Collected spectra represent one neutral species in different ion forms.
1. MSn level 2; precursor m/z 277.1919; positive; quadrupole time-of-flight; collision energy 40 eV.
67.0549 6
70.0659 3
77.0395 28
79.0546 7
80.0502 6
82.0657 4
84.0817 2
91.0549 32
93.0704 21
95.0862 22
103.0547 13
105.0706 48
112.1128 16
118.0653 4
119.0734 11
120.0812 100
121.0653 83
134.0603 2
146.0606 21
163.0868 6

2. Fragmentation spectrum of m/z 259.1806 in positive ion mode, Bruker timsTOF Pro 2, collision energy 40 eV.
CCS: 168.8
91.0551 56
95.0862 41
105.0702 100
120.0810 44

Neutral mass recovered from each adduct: 276.1846 from 277.1919 as [M+H]+, 276.1839 from 259.1806 as [M+H-H2O]+.
FORMULA: C16H24N2O2
FRAGMENTS: from the [M+H-H2O]+ precursor, 120.0810 C8H10N+, 105.0702 C8H9+, 95.0862 C7H11+, 91.0551 C7H7+
SMILES: CCC1(CNC(=O)NCc2cccc(CO)c2)CCC1
NAME: 3-[(1-ethylcyclobutyl)methyl]-1-{[3-(hydroxymethyl)phenyl]methyl}urea
